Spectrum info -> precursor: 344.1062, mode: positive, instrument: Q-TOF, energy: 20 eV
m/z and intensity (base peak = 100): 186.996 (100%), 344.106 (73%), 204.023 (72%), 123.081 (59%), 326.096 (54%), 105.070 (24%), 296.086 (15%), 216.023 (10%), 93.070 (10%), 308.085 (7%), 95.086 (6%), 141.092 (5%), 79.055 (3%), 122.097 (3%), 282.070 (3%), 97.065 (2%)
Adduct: [M+H]+. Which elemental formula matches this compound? C16H19ClFNO4. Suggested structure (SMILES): COc1cc(Cl)c(F)c(C(=O)NC2CC(O)C23CCOCC3)c1.
